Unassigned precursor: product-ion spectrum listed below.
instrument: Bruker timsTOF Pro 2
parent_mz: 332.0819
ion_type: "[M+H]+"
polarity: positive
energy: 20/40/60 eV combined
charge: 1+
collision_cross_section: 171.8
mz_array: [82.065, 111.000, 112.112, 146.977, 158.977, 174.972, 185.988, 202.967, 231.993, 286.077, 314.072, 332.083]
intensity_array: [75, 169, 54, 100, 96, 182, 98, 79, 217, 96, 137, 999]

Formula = C15H19Cl2NO3
Groups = carboxylic acid, alcohol, tertiary amine, benzene ring, piperidine, aryl chloride
Smiles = CCC1(O)CCN(C(C(=O)O)c2cccc(Cl)c2Cl)CC1
Name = 2-(2,3-dichlorophenyl)-2-(4-ethyl-4-hydroxypiperidin-1-yl)acetic acid
